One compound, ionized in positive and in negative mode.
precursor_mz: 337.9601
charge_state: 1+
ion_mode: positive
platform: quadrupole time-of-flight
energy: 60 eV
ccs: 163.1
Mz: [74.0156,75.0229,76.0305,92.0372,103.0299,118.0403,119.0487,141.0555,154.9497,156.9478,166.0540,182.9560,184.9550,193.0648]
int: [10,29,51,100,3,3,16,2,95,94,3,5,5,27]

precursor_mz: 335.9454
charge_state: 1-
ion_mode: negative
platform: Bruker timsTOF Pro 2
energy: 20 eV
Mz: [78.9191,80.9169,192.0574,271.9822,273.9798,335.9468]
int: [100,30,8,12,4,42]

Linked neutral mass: 336.9528 from 337.9601 as [M+H]+, 336.9527 from 335.9454 as [M-H]-
FORMULA: C12H8BrN3O2S
FRAGMENTS: from the [M+H]+ precursor, 154.9497 C6H4Br+, 92.0372 C5H4N2+, 76.0305 C6H4+, 75.0229 C6H3+, 74.0156 C6H2+
SMILES: c1ccc(Br)c(S(=O)(=O)Nc2cc(C#N)ccn2)c1
NAME: 2-bromo-N-(4-cyanopyridin-2-yl)benzene-1-sulfonamide
